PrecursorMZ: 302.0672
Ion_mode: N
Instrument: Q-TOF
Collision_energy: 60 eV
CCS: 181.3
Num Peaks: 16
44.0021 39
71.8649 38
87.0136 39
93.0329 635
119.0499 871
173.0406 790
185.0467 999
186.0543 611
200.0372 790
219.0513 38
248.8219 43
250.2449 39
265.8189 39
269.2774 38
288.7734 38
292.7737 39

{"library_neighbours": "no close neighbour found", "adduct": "[M-H]-", "candidate_formulas": "C11H9F4N5O (+0.5 ppm), C15H13NO6 (+0.6 ppm), C8H19ClN3O5P (-2.0 ppm), C13H10FN5O3 (-7.6 ppm); 49 CHNOPSFCl formulas within 10 ppm", "formula": "C15H13NO6", "precursor_ion": "C15H12NO6-", "fragments": "87.0136 C6HN-", "smiles": "Cc1oc(CNC(=O)c2ccc3c(c2)OCO3)cc1C(=O)O"}
